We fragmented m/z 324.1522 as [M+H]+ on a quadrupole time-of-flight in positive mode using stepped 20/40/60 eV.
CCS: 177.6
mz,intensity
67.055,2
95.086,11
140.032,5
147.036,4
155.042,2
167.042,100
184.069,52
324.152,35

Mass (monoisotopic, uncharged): 323.1445
State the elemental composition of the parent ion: C16H20F2N3O2+
Identify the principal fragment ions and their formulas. 184.069 C8H8F2N3+; 167.042 C8H5F2N2+; 95.086 C7H11+
Deduce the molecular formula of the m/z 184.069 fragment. C8H8F2N3+
Neutral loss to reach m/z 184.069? C8H12O2
Formula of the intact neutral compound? C16H19F2N3O2
RDBE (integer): 8
Which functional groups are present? amide, alcohol, benzene ring, imidazole, aryl fluoride
Exam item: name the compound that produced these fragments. 2-cyclohexyl-N-[(4,5-difluoro-1H-1,3-benzodiazol-2-yl)methyl]-2-hydroxyacetamide
What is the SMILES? O=C(NCc1nc2c(F)c(F)ccc2[nH]1)C(O)C1CCCCC1
